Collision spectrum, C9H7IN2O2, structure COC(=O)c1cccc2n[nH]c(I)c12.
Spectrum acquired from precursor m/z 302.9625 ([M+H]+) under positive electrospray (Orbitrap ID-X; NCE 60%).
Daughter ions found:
> 30 %:
145.0392 [C8H5N2O+]
5–30 %:
135.0549 [C7H7N2O+] 145.0510 116.0363 [C7H4N2+] 131.0602 [C8H7N2+]
